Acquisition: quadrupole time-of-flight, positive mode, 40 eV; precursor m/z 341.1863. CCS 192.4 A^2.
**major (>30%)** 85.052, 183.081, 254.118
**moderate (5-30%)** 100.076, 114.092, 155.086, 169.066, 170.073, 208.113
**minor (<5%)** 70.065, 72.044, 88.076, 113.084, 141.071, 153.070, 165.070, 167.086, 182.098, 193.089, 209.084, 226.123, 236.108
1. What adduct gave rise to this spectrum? [M+H]+
2. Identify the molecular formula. C20H24N2O3
3. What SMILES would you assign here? O=C(COc1ccc(-c2ccccc2)cc1)NCCN1CCOCC1
